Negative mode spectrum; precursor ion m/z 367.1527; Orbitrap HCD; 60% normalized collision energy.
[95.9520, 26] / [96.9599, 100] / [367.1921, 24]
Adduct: [M+Cl]-. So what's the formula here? C16H28O7.
